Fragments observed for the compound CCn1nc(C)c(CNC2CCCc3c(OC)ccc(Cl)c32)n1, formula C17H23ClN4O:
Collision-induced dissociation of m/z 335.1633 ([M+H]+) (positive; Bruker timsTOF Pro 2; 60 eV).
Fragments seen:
mz,intensity
96.057,13
115.056,18
117.071,34
124.088,15
125.016,15
127.056,9
128.063,8
129.071,18
144.058,17
145.066,100
159.082,34
160.089,81
